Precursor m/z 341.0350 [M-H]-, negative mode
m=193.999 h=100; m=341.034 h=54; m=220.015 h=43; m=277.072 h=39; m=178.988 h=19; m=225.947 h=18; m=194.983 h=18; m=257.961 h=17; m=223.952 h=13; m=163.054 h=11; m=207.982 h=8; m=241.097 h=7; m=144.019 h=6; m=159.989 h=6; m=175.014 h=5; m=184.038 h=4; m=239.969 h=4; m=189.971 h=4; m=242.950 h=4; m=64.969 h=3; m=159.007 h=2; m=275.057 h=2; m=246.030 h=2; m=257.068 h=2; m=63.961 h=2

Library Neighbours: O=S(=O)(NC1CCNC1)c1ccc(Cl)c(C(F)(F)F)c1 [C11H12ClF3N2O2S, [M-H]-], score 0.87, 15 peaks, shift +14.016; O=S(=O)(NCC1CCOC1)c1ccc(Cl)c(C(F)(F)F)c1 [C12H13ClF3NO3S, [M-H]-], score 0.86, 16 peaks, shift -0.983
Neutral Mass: 342.0417
Candidate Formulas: C15H7F5N2O2 (-1.4 ppm), C12H14ClF3N2O2S (+1.8 ppm), C8H13ClFN6O4P (+4.2 ppm), C18H9F3N2S (-4.6 ppm), C11H12ClN6O3P (+7.5 ppm); 126 CHNOPSFCl formulas within 10 ppm
Formula: C12H14ClF3N2O2S
Precursor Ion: C12H13ClF3N2O2S-
Smiles: O=S(=O)(NC1CCNCC1)c1ccc(Cl)c(C(F)(F)F)c1
Instrument: Bruker timsTOF Pro 2
Collision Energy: 40 eV
Ccs: 169.4
